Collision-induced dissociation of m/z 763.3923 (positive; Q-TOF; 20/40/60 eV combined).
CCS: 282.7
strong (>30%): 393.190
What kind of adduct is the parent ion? [2M+Na]+
Write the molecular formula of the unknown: C20H26N4O3
What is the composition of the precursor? C40H52N8NaO6+
